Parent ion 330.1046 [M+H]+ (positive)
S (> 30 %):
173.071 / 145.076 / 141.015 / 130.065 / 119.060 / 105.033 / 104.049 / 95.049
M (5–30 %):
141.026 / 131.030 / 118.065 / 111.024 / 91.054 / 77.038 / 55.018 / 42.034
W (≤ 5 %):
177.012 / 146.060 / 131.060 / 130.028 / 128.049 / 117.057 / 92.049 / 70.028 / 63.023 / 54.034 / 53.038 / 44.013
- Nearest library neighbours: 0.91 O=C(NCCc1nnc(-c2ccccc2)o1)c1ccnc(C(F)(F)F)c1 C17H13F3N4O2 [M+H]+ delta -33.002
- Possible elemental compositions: C17H13F2N3O2 (-0.8 ppm), C14H17ClF5N (+1.1 ppm), C8H15F3N7O2P (-1.1 ppm), C12H19N5O2S2 (-2.1 ppm), C13H22Cl2FNO3 (+3.8 ppm); 34 CHNOPSFCl formulas within 5 ppm
- Identify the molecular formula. C17H13F2N3O2
- Note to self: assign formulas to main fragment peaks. 173.071 C10H9N2O+; 145.076 C9H9N2+; 141.015 C7H3F2O+; 119.060 C7H7N2+; 105.033 C7H5O+; 77.038 C6H5+; 55.018 C3H3O+; 42.034 C2H4N+
- Any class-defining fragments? 105.033 = benzoyl, 77.038 = phenyl
- Structural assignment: O=C(NCCc1nnc(-c2ccccc2)o1)c1ccc(F)c(F)c1
- Instrument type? Orbitrap ID-X
- Collision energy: 60% (normalized)
